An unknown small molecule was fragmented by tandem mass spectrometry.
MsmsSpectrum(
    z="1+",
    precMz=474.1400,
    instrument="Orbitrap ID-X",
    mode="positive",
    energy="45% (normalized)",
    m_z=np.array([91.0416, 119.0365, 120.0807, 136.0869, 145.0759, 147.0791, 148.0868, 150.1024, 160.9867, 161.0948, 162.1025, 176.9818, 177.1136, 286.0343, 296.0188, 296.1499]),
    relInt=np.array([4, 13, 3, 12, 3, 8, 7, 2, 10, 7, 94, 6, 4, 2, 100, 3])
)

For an [M+H]+ ion, the uncharged species has mass 474.1400 - 1.0073 = 473.1327 Da.
167 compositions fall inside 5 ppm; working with C22H21F2N5O3S (-1.3 ppm; RDBE 14).
Product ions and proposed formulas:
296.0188 C13H8F2NO3S+, loss of C9H14N4
177.1136 C9H13N4+, loss of C13H9F2NO3S
176.9818 C6H3F2O2S+, loss of C16H19N5O
162.1025 C9H12N3+, loss of C13H10F2N2O3S
161.0948 C9H11N3+, loss of C13H11F2N2O3S
160.9867 C6H3F2OS+, loss of C16H19N5O2
148.0868 C8H10N3+, loss of C14H12F2N2O3S
147.0791 C8H9N3+, loss of C14H13F2N2O3S
136.0869 C7H10N3+, loss of C15H12F2N2O3S
Putative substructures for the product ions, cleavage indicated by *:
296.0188 *C(=O)c1cccc(NS(=O)(=O)c2ccc(F)c(F)c2)c1
177.1136 *N1CCCC(c2ccnc(N)n2)C1
176.9818 *S(=O)(=O)c1ccc(F)c(F)c1
161.0948 *c1nccc(C2CCCN(*)C2)n1
The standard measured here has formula C22H21F2N5O3S and structure Nc1nccc(C2CCCN(C(=O)c3cccc(NS(=O)(=O)c4ccc(F)c(F)c4)c3)C2)n1.
